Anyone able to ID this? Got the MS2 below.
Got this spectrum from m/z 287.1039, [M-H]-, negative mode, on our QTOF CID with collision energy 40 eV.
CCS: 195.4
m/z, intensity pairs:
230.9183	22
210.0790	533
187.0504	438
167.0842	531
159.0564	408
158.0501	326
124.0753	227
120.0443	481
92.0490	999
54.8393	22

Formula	C15H16N2O4
Name	3-(2-tert-butyl-1,3-oxazole-4-amido)benzoic acid
Smiles	CC(C)(C)c1nc(C(=O)Nc2cccc(C(=O)O)c2)co1
